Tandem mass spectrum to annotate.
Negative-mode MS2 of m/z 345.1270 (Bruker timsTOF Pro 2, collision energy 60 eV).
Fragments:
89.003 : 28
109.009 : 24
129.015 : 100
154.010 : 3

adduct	[M+CH3COO]-
formula	C13H16F2N2O3
smiles	COc1c(F)ccc(F)c1C(=O)NCC1CNCCO1
